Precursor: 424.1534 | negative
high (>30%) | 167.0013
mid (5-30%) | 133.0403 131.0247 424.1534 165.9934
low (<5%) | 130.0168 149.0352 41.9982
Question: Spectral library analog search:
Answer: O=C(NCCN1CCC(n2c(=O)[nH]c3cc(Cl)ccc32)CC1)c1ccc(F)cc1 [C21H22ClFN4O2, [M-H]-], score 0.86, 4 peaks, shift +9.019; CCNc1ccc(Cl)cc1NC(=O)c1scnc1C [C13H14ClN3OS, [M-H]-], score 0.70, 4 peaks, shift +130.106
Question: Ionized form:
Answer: [M-H]-
Question: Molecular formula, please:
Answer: C22H24ClN5O2
Question: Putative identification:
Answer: domperidone
Question: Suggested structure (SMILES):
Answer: O=c1[nH]c2ccccc2n1CCCN1CCC(n2c(=O)[nH]c3cc(Cl)ccc32)CC1
Question: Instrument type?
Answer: Orbitrap ID-X, MSn scans merged into one pseudo-MS2
Question: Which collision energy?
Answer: stepped or merged NCE 20/40/60
